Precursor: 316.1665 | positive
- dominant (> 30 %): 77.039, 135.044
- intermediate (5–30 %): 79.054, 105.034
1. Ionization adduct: [M+H]+
2. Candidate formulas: C11H27Cl2N5O (-0.1 ppm), C16H26ClNO3 (-2.8 ppm), C17H21N3O3 (+3.0 ppm); 34 CHNOPSFCl formulas within 10 ppm
3. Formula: C17H21N3O3
4. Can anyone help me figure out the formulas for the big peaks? 135.044 C8H7O2+; 105.034 C7H5O+; 77.039 C6H5+
5. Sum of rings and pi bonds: 9
6. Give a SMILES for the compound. C(C)N(Cc1ccc2c(c1)OCO2)C(=O)Cn1nc(C)cc1C
7. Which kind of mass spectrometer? Bruker timsTOF Pro 2
8. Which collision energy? 60 eV
9. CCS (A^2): 173.8
